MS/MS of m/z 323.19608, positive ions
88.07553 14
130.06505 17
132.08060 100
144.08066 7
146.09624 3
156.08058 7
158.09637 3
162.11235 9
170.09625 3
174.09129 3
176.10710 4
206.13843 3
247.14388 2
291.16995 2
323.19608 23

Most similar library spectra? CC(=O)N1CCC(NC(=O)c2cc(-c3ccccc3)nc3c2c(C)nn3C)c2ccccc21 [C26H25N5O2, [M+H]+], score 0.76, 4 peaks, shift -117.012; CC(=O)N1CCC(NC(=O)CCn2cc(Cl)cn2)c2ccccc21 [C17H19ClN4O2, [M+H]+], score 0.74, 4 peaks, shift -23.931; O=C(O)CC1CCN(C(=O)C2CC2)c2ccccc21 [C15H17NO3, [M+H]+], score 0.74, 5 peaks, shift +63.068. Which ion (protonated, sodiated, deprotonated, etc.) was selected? [M+H]+. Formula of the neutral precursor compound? C17H26N2O4. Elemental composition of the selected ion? C17H27N2O4+. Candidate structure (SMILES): COCC(O)CN(CCO)CC(O)Cn1ccc2ccccc21. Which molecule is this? 1-[(2-HYDROXY-3-METHOXYPROPYL)(2-HYDROXYETHYL)AMINO]-3-(1H-INDOL-1-YL)PROPAN-2-OL. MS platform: Orbitrap ID-X. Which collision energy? 30% (normalized).
